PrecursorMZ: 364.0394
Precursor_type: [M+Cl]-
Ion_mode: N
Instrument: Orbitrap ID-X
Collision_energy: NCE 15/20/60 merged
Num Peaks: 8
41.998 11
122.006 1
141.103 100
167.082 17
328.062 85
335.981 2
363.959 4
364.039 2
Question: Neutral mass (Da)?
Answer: 329.0698
Question: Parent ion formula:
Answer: C14H17Cl3N3O2-
Question: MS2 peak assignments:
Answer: 328.062 C14H16Cl2N3O2-; 167.082 C8H11N2O2-; 141.103 C7H13N2O-; 41.998 CNO-
Question: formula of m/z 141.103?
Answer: C7H13N2O-
Question: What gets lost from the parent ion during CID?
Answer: ClH (hydrogen chloride) to 328.062
Question: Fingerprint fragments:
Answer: 41.998 = cyanate
Question: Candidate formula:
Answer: C14H17Cl2N3O2
Question: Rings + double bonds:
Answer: 7
Question: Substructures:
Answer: amide; urea; benzene ring; aryl chloride
Question: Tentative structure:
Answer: O=C(NNC(=O)C1CCCCC1)Nc1ccc(Cl)c(Cl)c1
